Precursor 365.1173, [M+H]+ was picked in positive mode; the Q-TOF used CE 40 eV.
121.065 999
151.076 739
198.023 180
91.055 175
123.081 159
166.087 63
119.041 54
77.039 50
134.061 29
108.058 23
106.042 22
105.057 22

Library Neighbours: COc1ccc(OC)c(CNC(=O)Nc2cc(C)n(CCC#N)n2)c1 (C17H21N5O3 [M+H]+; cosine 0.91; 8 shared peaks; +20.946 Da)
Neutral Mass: 364.1093
Candidate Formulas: C17H20N2O5S (+2.0 ppm), C12H24ClF2N2O4P (-8.3 ppm), C14H21ClF4O4 (+9.8 ppm); 124 CHNOPSFCl formulas within 10 ppm
Formula: C17H20N2O5S
Precursor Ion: C17H21N2O5S+
Fragments: 198.023 C8H8NO3S+, 151.076 C9H11O2+, 123.081 C8H11O+, 121.065 C8H9O+, 91.055 C7H7+
Name: N-[(2,5-dimethoxyphenyl)methyl]-2-methanesulfonamidobenzamide
Smiles: COc1ccc(OC)c(CNC(=O)c2ccccc2NS(C)(=O)=O)c1
